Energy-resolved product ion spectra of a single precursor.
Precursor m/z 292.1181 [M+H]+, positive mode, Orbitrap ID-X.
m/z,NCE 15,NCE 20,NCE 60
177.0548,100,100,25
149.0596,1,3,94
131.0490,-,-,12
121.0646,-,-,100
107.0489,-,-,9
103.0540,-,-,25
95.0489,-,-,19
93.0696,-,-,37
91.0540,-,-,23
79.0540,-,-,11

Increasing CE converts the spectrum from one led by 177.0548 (C10H9O3+) to one led by 121.0646 (C8H9O+).
Q: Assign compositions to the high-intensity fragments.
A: 177.0548 C10H9O3+, 149.0596 C9H9O2+, 131.0490 C9H7O+, 121.0646 C8H9O+, 103.0540 C8H7+, 93.0696 C7H9+, 91.0540 C7H7+, 79.0540 C6H7+
Q: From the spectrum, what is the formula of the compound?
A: C15H17NO5
Q: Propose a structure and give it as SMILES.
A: C1CCOC1C(=O)NC(C(=O)O)c1ccc2c(c1)CCO2
